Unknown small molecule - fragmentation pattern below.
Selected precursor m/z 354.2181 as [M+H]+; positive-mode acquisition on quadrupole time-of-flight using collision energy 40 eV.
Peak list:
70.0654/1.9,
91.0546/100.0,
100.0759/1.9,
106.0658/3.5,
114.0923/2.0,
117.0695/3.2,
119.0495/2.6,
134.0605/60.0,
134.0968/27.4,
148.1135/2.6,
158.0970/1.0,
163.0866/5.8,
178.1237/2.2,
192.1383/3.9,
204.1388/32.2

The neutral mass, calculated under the [M+H]+ assumption, is 354.2181 - 1.0073 = 353.2108 Da.
Elemental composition C21H27N3O2 (+1.4 ppm, RDBE 10), picked from 32 formulas within 10 ppm.
Can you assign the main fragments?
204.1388 C13H18NO+, loss of C8H10N2O
192.1383 C12H18NO+, loss of C9H10N2O
163.0866 C9H11N2O+, loss of C12H17NO
134.0968 C9H12N+, loss of C12H16N2O2
134.0605 C8H8NO+, loss of C13H20N2O
117.0695 C9H9+, loss of C12H19N3O2
106.0658 C7H8N+, loss of C14H20N2O2
91.0546 C7H7+, loss of C14H21N3O2; benzyl/tropylium
Assigned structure NC(=O)c1cccc(CNCC2CN(Cc3ccccc3)CCCO2)c1; molecular formula C21H27N3O2.
